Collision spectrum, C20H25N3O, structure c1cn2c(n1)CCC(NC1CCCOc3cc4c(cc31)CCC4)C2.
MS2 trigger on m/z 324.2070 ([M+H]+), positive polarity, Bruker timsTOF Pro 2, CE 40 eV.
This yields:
+++ 30-100%:
187.1124 [C13H15O+]
++ 5-30%:
159.1175 [C12H15+]; 159.0811 [C11H11O+]; 138.1031 [C7H12N3+]; 131.0861 [C10H11+]
+ 0-5%:
172.0889 [C10H10N3+]; 145.0654 [C10H9O+]; 117.0708 [C9H9+]; 95.0609 [C5H7N2+]
CCS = 180.0
